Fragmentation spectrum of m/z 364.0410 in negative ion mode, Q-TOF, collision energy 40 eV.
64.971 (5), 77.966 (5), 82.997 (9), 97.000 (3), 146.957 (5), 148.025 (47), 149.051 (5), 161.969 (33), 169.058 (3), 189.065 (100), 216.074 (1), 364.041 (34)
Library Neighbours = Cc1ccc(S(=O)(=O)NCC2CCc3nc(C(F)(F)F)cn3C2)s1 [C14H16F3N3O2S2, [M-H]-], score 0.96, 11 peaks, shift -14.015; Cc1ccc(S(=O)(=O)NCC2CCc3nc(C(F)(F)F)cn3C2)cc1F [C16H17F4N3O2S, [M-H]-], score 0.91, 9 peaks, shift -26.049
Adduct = [M-H]-
Candidate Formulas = C13H14F3N3O2S2 (+0.9 ppm), C11H16F4NO4PS (+2.5 ppm), C13H9F2N7O2S (-6.5 ppm); 136 CHNOPSFCl formulas within 10 ppm
Formula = C13H14F3N3O2S2
Rdbe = 7
Name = N-{[2-(trifluoromethyl)-5H,6H,7H,8H-imidazo[1,2-a]pyridin-6-yl]methyl}thiophene-2-sulfonamide
Smiles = O=S(=O)(NCC1CCc2nc(C(F)(F)F)cn2C1)c1cccs1
